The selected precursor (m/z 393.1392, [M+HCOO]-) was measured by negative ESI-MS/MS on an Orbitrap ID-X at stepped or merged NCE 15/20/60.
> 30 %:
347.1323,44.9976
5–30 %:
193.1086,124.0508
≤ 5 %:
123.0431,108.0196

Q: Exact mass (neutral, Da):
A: 348.1398
Q: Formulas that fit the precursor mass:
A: C20H20N4S (+0.4 ppm), C17H27ClFO2P (-3.2 ppm), C17H18F2N4O2 (+3.5 ppm), C10H21N8O4P (-3.9 ppm), C22H21ClN2 (+4.8 ppm); 37 CHNOPSFCl formulas within 5 ppm
Q: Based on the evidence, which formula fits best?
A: C17H18F2N4O2
Q: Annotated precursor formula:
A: C18H19F2N4O4-
Q: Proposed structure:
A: O=C(C)Nc1cnn(C2CCN(C(=O)Cc3ccc(F)cc3F)C2)c1
Q: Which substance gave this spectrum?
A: N-(1-{1-[2-(2,4-difluorophenyl)acetyl]pyrrolidin-3-yl}-1H-pyrazol-4-yl)acetamide
